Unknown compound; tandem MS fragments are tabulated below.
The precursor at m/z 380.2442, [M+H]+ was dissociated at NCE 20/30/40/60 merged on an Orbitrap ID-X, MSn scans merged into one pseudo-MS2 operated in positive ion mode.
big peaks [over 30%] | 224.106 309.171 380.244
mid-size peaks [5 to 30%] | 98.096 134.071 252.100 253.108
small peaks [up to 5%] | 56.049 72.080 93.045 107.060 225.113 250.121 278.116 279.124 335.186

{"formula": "C22H29N5O", "smiles": "CCCCOc1ccc(-c2cc3c(N4CCN(CC)CC4)nccn3n2)cc1", "name": "1-[2-(4-BUTOXYPHENYL)PYRAZOLO[1,5-A]PYRAZIN-4-YL]-4-ETHYLPIPERAZINE"}
